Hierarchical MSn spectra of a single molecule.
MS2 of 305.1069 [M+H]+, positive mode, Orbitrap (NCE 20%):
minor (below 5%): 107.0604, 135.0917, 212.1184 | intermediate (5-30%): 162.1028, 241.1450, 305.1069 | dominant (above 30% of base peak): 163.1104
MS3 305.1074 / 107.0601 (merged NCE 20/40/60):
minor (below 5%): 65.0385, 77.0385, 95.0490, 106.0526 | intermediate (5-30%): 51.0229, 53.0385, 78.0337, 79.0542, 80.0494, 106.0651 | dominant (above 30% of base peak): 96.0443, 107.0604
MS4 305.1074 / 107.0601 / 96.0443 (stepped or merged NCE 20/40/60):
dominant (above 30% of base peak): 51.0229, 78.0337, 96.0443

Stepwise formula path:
C14H17N4O2S+, minus C8H10N2O2S gives C6H7N2+
formula: C14H16N4O2S
smiles: Cn1cc(C2=CCCN(S(=O)(=O)c3ccccn3)C2)cn1
